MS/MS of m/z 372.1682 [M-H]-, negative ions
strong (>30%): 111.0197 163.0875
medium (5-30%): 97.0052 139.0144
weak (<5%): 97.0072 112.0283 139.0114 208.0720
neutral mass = 373.1750
candidate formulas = C18H23N5O4 (+1.3 ppm), C16H22F3N5O2 (+7.8 ppm), C10H24FN7O7 (+9.0 ppm); 65 CHNOPSFCl formulas within 10 ppm
formula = C18H23N5O4
fragments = 208.0720 C9H10N3O3-, 163.0875 C9H11N2O-, 139.0144 C5H3N2O3-, 111.0197 C4H3N2O2-, 97.0052 C3HN2O2-
smiles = O=C1CN(CC(=O)N2CCC(Oc3cccnc3N3CCCC3)C2)C(=O)N1
instrument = Bruker timsTOF Pro 2
collision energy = 60 eV
ccs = 189.2
